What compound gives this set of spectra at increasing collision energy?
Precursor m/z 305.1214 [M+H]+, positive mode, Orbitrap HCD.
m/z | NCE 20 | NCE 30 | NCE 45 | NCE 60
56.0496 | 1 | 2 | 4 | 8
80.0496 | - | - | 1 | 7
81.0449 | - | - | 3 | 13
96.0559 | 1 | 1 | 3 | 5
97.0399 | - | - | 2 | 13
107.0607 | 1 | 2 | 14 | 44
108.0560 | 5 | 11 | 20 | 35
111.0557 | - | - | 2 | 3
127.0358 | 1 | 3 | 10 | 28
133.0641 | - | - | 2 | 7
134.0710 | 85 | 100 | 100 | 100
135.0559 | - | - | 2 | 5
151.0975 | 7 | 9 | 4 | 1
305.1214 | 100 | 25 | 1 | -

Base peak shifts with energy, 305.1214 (C15H15F2N4O+) first, then 134.0710 (C7H8N3+) at the top of the ramp.
Fragment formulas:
134.0710 C7H8N3+; 127.0358 C7H5F2+; 108.0560 C5H6N3+; 107.0607 C6H7N2+; 97.0399 C4H5N2O+; 81.0449 C4H5N2+
Elemental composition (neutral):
C15H14F2N4O
Give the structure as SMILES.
O=C(Cc1ccc(F)cc1F)NC1CN(c2cnccn2)C1
